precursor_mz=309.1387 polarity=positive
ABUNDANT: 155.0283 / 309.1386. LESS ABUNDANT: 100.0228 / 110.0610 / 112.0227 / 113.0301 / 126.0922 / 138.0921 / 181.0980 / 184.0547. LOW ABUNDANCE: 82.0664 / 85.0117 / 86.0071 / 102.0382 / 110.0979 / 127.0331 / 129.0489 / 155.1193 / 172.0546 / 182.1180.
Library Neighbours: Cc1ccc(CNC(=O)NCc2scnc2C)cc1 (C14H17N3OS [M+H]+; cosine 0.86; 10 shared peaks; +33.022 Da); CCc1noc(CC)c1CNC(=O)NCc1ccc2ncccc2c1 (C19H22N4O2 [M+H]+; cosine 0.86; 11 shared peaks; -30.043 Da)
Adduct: [M+H]+
Neutral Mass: 308.1307
Formula: C14H20N4O2S
Precursor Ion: C14H21N4O2S+
Rdbe: 7
Smiles: CCc1noc(CC)c1CNC(=O)NCc1scnc1C
Instrument: Bruker timsTOF Pro 2
Collision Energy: 20/40/60 eV combined
Ccs: 169.5
